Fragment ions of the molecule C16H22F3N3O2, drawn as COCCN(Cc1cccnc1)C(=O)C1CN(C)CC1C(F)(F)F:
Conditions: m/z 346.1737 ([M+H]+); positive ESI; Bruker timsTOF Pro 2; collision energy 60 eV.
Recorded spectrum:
+++ (above 30% of base peak) | 92.0501, 109.0265 [C4H4F3+], 112.0565, 152.0686 [C6H9F3N+]
++ (5-30%) | 82.0655 [C5H8N+], 89.0204 [C4H3F2+], 94.0654 [C6H8N+], 130.0469, 132.0620 [C6H8F2N+], 137.0214 [C5H4F3O+], 150.0533 [C6H7F3N+]
+ (below 5%) | 65.0391 [C5H5+], 80.0501, 81.0578 [C5H7N+], 83.0742 [C5H9N+], 103.0360 [C5H5F2+], 180.0638 [C7H9F3NO+]
